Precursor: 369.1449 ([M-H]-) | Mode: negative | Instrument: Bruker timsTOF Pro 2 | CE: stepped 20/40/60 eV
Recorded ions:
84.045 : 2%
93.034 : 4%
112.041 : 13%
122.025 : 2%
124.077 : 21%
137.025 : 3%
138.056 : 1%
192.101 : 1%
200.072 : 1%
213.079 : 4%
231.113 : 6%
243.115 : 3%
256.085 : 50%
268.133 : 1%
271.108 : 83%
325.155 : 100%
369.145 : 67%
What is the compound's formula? C20H22N2O5. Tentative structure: Cc1oc(CN(C)C(=O)C2CC(=O)N(Cc3ccccc3)C2)cc1C(=O)O.
